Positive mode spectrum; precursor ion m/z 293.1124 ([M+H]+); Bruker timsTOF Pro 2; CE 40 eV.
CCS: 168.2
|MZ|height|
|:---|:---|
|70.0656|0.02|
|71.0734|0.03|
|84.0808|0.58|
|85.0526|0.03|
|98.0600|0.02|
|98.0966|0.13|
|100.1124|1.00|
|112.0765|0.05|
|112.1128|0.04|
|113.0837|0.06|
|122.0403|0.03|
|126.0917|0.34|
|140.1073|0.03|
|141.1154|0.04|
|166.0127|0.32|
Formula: C15H17FN2OS
Smiles: CC1CCN(C(=O)CSc2ccc(C#N)cc2F)CC1
